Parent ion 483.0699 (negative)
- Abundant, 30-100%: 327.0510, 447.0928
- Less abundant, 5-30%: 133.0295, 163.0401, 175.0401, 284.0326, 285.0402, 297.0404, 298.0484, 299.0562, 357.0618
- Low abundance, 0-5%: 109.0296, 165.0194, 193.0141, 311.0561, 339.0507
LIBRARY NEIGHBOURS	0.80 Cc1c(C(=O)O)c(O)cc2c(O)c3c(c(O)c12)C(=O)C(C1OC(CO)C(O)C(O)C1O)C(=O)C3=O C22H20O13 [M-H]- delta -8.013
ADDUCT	[M+Cl]-
NEUTRAL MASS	448.1006
CANDIDATE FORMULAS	C21H20O11 (-0.1 ppm), C26H13F5N2 (+1.4 ppm), C13H24F4O10S (-4.8 ppm); 168 CHNOPSFCl formulas within 5 ppm
FORMULA	C21H20O11
FRAGMENTS	447.0928 C21H19O11-; 327.0510 C17H11O7-; 299.0562 C16H11O6-; 297.0404 C16H9O6-; 133.0295 C8H5O2-
NEUTRAL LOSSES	ClH (hydrogen chloride) to 447.0928
SMILES	O=c1cc(-c2ccc(O)c(O)c2)oc2c(C3OC(CO)C(O)C(O)C3O)c(O)cc(O)c12
NAME	Orientin
REPORTED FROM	Passiflora incarnata, Vitex polygama and 91 more
INSTRUMENT	Orbitrap ID-X, MSn scans merged into one pseudo-MS2
COLLISION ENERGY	merged NCE 15/20/40/60
